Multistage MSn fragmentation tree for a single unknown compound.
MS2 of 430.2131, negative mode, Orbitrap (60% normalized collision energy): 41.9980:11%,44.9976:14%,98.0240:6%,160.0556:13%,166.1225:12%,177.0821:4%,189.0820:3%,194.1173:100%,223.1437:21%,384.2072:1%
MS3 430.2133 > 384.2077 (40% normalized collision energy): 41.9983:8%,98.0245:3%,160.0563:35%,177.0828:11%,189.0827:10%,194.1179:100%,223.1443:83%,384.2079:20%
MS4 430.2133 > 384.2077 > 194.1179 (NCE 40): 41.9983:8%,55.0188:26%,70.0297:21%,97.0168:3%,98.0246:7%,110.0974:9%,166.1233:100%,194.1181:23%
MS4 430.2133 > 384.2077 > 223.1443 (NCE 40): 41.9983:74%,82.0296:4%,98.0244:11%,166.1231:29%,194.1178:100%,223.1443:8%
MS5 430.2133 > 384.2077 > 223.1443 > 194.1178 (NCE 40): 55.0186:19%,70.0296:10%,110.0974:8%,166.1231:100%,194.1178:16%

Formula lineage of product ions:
C23H29FN3O4- -(CH2O2)-> C22H27FN3O2- -(C11H11FN2)-> C11H16NO2-
C23H29FN3O4- -(CH2O2)-> C22H27FN3O2- -(C10H8FN)-> C12H19N2O2- -(CH3N)-> C11H16NO2-
Q: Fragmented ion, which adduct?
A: [M+HCOO]-
Q: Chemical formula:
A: C22H28FN3O2
Q: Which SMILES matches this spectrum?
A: c1cc2[nH]cc(CCN3CC(C(=O)NC4CCCCCC4)CC3=O)c2cc1F
